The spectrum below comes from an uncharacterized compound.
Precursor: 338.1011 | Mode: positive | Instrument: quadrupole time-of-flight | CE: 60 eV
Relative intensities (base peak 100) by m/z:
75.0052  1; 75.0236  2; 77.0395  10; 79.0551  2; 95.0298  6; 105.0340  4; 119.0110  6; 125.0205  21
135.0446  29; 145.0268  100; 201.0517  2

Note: [M+H]+ assumed; M = 338.1011 - 1.0073 = 337.0938 Da.
At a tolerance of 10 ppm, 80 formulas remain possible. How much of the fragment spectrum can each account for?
C14H15F4NO4 +0.3 ppm, 100%
C12H18ClF2N5S -0.4 ppm, 100%
C12H12FN7O4 +1.0 ppm, 100%
C17H17F2NO2S -2.9 ppm, 100%
C17H14F3NO3 +3.7 ppm, 100%
No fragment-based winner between C17H14F3NO3 and C14H15F4NO4; C17H14F3NO3 is assigned (+3.7 ppm, RDBE 10).
Major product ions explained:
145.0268 C7H4F3+, loss of C10H11NO3
135.0446 C8H7O2+, loss of C9H8F3NO; methylenedioxybenzyl or methoxybenzoyl
105.0340 C7H5O+, loss of C10H10F3NO2
Observed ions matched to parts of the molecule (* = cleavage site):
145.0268 *Cc1cc(F)c(F)c(F)c1
135.0446 *Cc1ccc2c(c1)OCO2
The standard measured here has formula C17H14F3NO3 and structure CN(Cc1cc(F)c(F)c(F)c1)C(=O)Cc1ccc2c(c1)OCO2.
